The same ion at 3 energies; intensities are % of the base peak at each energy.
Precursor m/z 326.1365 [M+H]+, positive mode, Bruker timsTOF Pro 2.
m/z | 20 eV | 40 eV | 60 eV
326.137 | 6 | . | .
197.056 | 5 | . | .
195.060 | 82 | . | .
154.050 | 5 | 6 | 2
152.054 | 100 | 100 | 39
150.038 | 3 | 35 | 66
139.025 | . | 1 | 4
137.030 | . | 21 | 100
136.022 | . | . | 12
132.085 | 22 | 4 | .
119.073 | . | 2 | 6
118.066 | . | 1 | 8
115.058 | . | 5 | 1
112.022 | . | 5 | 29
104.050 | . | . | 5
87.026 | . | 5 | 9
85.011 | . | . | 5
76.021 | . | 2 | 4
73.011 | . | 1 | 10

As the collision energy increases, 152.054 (C8H10NS+) gives way to 137.030 (C7H7NS+) as the dominant ion.
{"fragments": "195.060 C9H11N2OS+, 152.054 C8H10NS+, 150.038 C8H8NS+, 137.030 C7H7NS+, 136.022 C7H6NS+, 132.085 C6H14NS+, 112.022 C5H6NS+, 73.011 C3H5S+", "formula": "C15H23N3OS2", "smiles": "Cc1cnc(C(NC(=O)N2CCSC(C)C2C)C2CC2)s1"}
